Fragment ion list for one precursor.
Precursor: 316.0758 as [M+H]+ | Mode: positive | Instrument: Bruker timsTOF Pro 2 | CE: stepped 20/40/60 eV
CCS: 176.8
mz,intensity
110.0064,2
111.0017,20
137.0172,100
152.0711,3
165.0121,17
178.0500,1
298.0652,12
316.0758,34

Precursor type [M+H]+; M(neutral) = 316.0758 - 1.0073 = 315.0685 Da.
With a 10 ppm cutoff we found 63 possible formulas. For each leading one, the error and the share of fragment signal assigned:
C12H14FN3O4S -1.2 ppm, 92%
C15H13N3O3S +2.4 ppm, 100%
C13H15F2N3S2 +3.1 ppm, 80%
C10H14ClN7OS +5.1 ppm, 92%
C9H14N7O2PS +5.7 ppm, 92%
In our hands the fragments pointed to C15H13N3O3S: +2.4 ppm, RDBE 11.
The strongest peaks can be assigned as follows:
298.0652 C15H12N3O2S+, loss of water (H2O)
165.0121 C7H5N2OS+, loss of C8H9NO2
137.0172 C6H5N2S+, loss of C9H9NO3
Fragment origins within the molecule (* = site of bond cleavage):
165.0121 *C(=O)Cc1cn2ccsc2n1
137.0172 *Cc1cn2ccsc2n1
Final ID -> O=C(Cc1cn2ccsc2n1)Nc1ccc2c(c1)OCCO2 | C15H13N3O3S
